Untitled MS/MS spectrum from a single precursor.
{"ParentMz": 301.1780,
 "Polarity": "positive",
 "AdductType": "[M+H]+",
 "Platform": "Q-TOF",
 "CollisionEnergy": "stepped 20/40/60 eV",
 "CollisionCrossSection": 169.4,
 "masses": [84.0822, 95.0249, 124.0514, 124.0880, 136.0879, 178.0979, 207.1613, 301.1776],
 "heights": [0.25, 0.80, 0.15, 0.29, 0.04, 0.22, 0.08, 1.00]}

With [M+H]+ as the ion type, we get M = 301.1780 - 1.0073 = 300.1707.
Elemental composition C15H20N6O (+2.9 ppm, RDBE 9), picked from 22 formulas within 10 ppm.
Reading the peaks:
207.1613 C11H19N4+, loss of C4H2N2O
178.0979 C9H12N3O+, loss of C6H9N3
136.0879 C7H10N3+, loss of C8H11N3O
124.0880 C6H10N3+, loss of C9H11N3O
124.0514 C5H6N3O+, loss of C10H15N3
95.0249 C4H3N2O+, loss of C11H18N4
84.0822 C5H10N+, loss of C10H11N5O; tetrahydropyridinium (piperidine type)
Cleaved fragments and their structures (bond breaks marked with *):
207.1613 *N1CCC(N(C)c2ccc(C)nn2)CC1
178.0979 *C1CCN(C(=O)c2cc[nH]n2)CC1
136.0879 *C(*)N(C)c1ccc(C)nn1
124.0880 *N(C)c1ccc(C)nn1
Structure: Cc1ccc(N(C)C2CCN(C(=O)c3cc[nH]n3)CC2)nn1 (C15H20N6O).
